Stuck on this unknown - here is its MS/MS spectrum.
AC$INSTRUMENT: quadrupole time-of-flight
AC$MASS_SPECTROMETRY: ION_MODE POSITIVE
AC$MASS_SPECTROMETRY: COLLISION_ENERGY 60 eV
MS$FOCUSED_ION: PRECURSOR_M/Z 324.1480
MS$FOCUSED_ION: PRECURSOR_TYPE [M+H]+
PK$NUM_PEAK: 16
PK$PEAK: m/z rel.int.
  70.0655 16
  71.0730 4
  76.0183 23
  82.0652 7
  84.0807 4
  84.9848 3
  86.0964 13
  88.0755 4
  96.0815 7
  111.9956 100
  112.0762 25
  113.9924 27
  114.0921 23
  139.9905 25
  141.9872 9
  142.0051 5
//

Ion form [M+H]+; neutral M computed as 324.1480 - 1.0073 = 323.1407.
formula_candidates=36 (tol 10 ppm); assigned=C16H22ClN3O2; error=+2.1 ppm; rdbe=7
Explaining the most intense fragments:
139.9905 C6H3ClNO+, loss of C10H20N2O
114.0921 C6H12NO+, loss of C10H11ClN2O
112.0762 C6H10NO+, loss of C10H13ClN2O
111.9956 C5H3ClN+, loss of C11H20N2O2
86.0964 C5H12N+, loss of C11H11ClN2O2
76.0183 C5H2N+, loss of C11H21ClN2O2
70.0655 C4H8N+, loss of C12H15ClN2O2
Fragmentation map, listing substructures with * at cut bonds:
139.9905 *C(=O)c1cncc(Cl)c1
114.0921 *CC1CN(C)CCO1
112.0762 *CC1CN(C)CCO1
111.9956 *c1cncc(Cl)c1
Answer: C16H22ClN3O2, O=C(c1cncc(Cl)c1)N(CC1CC1)CC1CN(C)CCO1
